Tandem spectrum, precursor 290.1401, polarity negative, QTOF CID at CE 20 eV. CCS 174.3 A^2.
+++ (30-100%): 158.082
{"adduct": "[M-H]-", "neutral_mass": "291.1471", "formula": "C16H21NO4", "precursor_ion": "C16H20NO4-", "groups": "carboxylic acid, amide, benzene ring", "smiles": "Cc1cccc(CC(=O)N(CC(=O)O)C2CCOCC2)c1"}
